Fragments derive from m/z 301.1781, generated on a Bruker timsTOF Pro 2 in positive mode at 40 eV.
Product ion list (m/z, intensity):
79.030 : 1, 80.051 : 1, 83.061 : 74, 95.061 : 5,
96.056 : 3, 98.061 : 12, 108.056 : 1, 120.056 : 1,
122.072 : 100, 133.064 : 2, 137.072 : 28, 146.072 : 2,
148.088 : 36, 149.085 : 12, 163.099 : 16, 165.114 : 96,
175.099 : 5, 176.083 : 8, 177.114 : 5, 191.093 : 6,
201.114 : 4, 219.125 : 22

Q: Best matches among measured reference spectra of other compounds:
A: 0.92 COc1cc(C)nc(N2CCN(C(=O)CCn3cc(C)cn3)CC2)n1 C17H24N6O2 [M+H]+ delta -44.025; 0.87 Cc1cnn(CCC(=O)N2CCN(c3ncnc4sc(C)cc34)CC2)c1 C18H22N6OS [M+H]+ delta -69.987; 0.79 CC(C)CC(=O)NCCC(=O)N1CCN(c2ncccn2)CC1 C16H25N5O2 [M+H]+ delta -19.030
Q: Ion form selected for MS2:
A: [M+H]+
Q: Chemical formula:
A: C15H20N6O
Q: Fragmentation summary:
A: 165.114 C8H13N4+; 148.088 C8H10N3+; 137.072 C7H9N2O+; 122.072 C6H8N3+; 83.061 C4H7N2+
Q: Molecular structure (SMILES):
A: C(CC(=O)N1CCN(c2ncccn2)CC1)n1cc(C)cn1
